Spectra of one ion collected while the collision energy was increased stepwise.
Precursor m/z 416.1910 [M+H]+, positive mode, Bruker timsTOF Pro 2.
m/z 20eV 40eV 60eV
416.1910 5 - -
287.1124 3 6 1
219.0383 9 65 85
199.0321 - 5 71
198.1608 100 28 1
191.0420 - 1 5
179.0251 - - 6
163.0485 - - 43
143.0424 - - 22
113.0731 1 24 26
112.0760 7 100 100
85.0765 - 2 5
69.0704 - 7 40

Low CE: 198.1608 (C10H20N3O+) most intense. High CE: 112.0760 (C6H10NO+) most intense.
{"fragments": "219.0383 C8H6F3N2O2+; 198.1608 C10H20N3O+; 163.0485 C6H6F3N2+; 112.0760 C6H10NO+; 69.0704 C5H9+", "formula": "C18H24F3N5O3", "smiles": "O=C(Nc1cccn(CC(F)(F)F)c1=O)N1CCN(C(=O)N2CCCCC2)CC1", "name": "N-[2-oxo-1-(2,2,2-trifluoroethyl)-1,2-dihydropyridin-3-yl]-4-(piperidine-1-carbonyl)piperazine-1-carboxamide"}
